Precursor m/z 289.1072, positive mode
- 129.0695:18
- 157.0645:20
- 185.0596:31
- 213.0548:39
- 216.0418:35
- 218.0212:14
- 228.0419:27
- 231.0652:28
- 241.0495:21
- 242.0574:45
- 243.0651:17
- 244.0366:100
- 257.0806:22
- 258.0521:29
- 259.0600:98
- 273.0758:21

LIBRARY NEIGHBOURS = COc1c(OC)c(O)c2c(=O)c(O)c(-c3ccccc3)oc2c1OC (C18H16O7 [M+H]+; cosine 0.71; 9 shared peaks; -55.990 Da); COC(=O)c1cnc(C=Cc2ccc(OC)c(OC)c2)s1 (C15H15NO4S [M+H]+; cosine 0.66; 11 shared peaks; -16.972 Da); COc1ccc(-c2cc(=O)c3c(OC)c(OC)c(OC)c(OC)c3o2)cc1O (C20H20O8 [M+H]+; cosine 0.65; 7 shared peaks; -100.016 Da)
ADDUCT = [M+H]+
NEUTRAL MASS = 288.0998
CANDIDATE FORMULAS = C16H16O5 (+0.5 ppm), C13H17FO6 (-3.4 ppm), C9H13F5N4O (-3.6 ppm); 19 CHNOPSFCl formulas within 5 ppm
FORMULA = C16H16O5
PRECURSOR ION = C16H17O5+
FRAGMENTS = 259.0600 C14H11O5+, 258.0521 C14H10O5+, 244.0366 C13H8O5+, 242.0574 C14H10O4+, 231.0652 C13H11O4+, 216.0418 C12H8O4+, 213.0548 C13H9O3+, 185.0596 C12H9O2+
CLASS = Phenylpropanoids and polyketides > Coumarins and derivatives > Pyranocoumarins
NP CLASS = Shikimates and Phenylpropanoids; Coumarins
SMILES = COc1c2c(c(OC)c3oc(=O)ccc13)OC(C)(C)C=C2
NAME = Racemosin
MAIN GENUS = Atalantia
INSTRUMENT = Orbitrap ID-X
COLLISION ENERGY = NCE 60
